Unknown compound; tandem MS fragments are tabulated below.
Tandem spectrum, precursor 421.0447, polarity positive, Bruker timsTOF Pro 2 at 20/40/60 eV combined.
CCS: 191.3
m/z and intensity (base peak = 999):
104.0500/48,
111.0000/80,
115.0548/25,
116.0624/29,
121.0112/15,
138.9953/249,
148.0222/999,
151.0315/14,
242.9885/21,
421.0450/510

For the [M+H]+ case the neutral comes to 421.0447 - 1.0073 = 420.0374 Da.
At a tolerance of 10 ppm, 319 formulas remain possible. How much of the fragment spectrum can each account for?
C10H10F6N8S2 0.0 ppm, 100%
C16H12N4O8S -0.4 ppm, 100%
C19H17ClN2O3S2 +1.2 ppm, 100%
On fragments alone C19H17ClN2O3S2 and C10H10F6N8S2 are a draw. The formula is C19H17ClN2O3S2 (+1.2 ppm, RDBE 12).
The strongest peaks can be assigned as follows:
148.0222 C8H6NS+, loss of C11H12ClNO3S
111.0000 C6H4Cl+, loss of C13H14N2O3S2
Possible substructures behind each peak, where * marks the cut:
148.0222 *Cc1nc2ccccc2s1
111.0000 *c1ccc(Cl)cc1
These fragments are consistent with N-[(1,3-benzothiazol-2-yl)methyl]-1-(4-chlorobenzenesulfonyl)-N-methylcyclopropane-1-carboxamide, C19H17ClN2O3S2 (CN(Cc1nc2ccccc2s1)C(=O)C1(S(=O)(=O)c2ccc(Cl)cc2)CC1).
